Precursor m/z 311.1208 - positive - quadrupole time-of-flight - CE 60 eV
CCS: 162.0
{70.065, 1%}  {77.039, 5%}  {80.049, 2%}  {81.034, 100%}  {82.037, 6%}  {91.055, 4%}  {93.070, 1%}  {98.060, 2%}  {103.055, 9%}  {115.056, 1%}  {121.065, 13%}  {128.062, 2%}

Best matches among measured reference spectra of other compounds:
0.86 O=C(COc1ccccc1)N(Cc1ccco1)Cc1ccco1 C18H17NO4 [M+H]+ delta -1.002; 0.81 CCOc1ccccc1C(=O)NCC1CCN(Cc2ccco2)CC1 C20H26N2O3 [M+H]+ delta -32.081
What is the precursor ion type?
[M+H]+
Calc. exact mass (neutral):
310.1129
Formulas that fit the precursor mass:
C15H16F2N2O3 (+2.0 ppm), C9H18N4O8 (+3.4 ppm), C21H14N2O (+9.4 ppm); 45 CHNOPSFCl formulas within 10 ppm
Formula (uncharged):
C15H16F2N2O3
Assigned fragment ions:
121.065 C8H9O+, 81.034 C5H5O+, 77.039 C6H5+
In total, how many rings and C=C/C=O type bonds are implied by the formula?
8
Tentative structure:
c1(CNC(=O)NCCc2ccc(OC(F)F)cc2)ccco1
